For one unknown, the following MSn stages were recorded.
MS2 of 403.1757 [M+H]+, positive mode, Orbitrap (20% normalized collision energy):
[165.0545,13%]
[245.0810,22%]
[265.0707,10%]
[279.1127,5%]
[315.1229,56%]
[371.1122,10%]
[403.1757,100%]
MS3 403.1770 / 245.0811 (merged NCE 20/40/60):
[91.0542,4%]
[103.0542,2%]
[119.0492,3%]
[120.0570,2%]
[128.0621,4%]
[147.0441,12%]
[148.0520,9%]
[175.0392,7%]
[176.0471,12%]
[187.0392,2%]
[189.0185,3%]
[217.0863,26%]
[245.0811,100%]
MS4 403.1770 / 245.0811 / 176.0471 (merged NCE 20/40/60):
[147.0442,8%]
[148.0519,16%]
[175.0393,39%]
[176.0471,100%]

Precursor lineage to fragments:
C22H27O7+, minus C8H14O3 gives C14H13O4+, minus C4H5O gives C10H8O3+
FORMULA: C22H26O7
CLASS: Coumarins and derivatives / Furanocoumarins
SMILES: C(=O)(OC1c2cc3ccc(=O)oc3cc2OC1C(C)(C)OC(=O)C(C)C)C(C)C
